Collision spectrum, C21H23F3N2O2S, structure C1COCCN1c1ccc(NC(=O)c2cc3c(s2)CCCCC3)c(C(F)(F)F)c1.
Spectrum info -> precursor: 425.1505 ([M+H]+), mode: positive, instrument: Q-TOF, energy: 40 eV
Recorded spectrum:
• (153.074,0.031)
• (179.053,1.000)
• (209.053,0.038)
• (245.090,0.032)
• (253.079,0.183)
• (341.113,0.049)
• (357.145,0.034)
• (361.118,0.053)
• (381.125,0.089)
• (385.139,0.225)
• (405.145,0.271)
• (425.152,0.235)
